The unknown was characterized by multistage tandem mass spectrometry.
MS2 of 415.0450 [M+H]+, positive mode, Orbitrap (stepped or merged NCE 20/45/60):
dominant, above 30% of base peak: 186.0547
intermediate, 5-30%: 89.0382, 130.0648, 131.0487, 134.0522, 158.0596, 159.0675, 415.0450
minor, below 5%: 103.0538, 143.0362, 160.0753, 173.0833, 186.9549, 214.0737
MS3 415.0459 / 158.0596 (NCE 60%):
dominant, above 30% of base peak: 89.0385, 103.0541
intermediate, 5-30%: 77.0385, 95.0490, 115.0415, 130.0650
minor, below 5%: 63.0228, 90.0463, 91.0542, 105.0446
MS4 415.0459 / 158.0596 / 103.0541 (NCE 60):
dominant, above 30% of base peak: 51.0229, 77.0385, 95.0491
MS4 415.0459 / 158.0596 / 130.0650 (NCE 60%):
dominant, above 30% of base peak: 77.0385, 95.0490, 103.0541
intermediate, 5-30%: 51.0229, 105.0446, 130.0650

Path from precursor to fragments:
C20H17BrFN2O2+, minus C10H9BrFNO gives C10H8NO+, minus C2HNO gives C8H7+
C20H17BrFN2O2+, minus C10H9BrFNO gives C10H8NO+, minus CO gives C9H8N+
FORMULA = C20H16BrFN2O2
SMILES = c1(C(=O)NC2CC2c2ccc(Br)c(F)c2)cn(C)c(=O)c2ccccc12
